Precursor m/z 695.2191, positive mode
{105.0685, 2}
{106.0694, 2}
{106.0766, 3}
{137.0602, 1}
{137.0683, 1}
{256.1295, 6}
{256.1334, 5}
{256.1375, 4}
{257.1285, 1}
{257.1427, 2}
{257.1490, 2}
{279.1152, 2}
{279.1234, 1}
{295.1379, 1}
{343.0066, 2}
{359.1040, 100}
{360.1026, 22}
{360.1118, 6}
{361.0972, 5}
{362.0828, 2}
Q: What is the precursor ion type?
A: [2M+Na]+
Q: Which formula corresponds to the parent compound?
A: C16H20N2O4S
Q: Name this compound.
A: 2,4,5-trimethyl-N-{[4-(sulfamoylmethyl)phenyl]methyl}furan-3-carboxamide
Q: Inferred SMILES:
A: Cc1oc(C)c(C(=O)NCc2ccc(CS(N)(=O)=O)cc2)c1C
Q: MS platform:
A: Bruker timsTOF Pro 2
Q: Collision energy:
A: 60 eV
Q: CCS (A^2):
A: 241.0
